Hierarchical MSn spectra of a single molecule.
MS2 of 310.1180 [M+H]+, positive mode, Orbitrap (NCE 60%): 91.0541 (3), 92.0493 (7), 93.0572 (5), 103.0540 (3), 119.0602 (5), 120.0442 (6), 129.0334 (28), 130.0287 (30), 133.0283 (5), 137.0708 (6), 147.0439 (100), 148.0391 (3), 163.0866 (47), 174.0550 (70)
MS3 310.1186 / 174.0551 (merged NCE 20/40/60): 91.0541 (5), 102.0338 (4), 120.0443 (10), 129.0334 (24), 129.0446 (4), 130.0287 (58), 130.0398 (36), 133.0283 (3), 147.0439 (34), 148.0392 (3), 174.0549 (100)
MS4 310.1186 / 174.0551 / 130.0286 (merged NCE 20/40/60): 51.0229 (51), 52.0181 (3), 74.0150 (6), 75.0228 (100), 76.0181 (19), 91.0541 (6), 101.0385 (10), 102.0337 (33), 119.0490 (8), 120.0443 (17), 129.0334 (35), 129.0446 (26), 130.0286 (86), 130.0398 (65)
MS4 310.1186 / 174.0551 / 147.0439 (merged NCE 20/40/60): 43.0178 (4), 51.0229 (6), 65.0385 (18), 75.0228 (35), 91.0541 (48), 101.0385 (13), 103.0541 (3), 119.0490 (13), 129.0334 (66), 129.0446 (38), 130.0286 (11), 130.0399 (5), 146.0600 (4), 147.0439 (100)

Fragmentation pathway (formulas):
C17H16N3O3+, minus C7H8N2O gives C10H8NO2+, minus C2H4O gives C8H4NO+
C17H16N3O3+, minus C7H8N2O gives C10H8NO2+, minus CHN gives C9H7O2+
{"formula": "C17H15N3O3", "smiles": "C1CC1c1ccc(=O)n(CCN2C(=O)c3ccccc3C2=O)n1"}
